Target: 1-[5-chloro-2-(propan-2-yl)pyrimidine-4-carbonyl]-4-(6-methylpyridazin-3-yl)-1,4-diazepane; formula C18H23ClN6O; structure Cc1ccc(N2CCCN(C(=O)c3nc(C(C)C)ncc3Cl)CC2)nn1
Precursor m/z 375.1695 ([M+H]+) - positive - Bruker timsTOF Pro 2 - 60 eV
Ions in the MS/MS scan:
peaks = [(112.991, 1000, "C4H2ClN2+"), (155.038, 990, "C7H8ClN2+"), (122.072, 899), (150.104, 368), (182.049, 272, "C8H9ClN3+"), (136.088, 269, "C7H10N3+"), (85.980, 253), (148.087, 215, "C8H10N3+"), (95.061, 183, "C5H7N2+"), (219.124, 98, "C11H15N4O+"), (110.072, 97, "C5H8N3+"), (134.072, 95, "C7H8N3+"), (94.053, 80, "C5H6N2+"), (157.054, 71, "C7H10ClN2+"), (109.076, 59, "C6H9N2+"), (93.045, 56, "C5H5N2+")]
Collision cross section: 181.8
